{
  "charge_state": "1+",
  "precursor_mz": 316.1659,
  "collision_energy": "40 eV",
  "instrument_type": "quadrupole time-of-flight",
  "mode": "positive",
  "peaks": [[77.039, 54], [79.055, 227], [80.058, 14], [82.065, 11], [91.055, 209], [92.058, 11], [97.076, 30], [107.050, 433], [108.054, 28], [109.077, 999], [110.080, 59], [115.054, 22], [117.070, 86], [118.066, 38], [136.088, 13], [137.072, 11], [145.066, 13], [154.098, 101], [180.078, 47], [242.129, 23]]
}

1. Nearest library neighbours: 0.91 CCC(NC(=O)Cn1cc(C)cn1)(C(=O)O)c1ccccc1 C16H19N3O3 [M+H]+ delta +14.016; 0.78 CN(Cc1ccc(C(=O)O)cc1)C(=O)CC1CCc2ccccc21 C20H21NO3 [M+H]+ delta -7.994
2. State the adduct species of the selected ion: [M+H]+
3. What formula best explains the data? C17H21N3O3
4. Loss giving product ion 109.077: C11H13NO3
5. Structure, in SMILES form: Cc1cc(C)n(CC(=O)NC(c2ccccc2)C(C)C(=O)O)n1
